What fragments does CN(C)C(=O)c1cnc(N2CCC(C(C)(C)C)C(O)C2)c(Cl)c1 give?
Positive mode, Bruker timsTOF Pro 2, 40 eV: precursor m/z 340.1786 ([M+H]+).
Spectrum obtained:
ABUNDANT [30-100%] | 212.059; 238.075
LESS ABUNDANT [5-30%] | 95.086; 169.017; 183.032; 195.032; 200.059; 210.043; 221.048; 226.075; 252.090; 294.137; 322.168
LOW ABUNDANCE [0-5%] | 72.045; 155.001; 181.016; 201.051; 207.033; 266.106
CCS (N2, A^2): 184.9
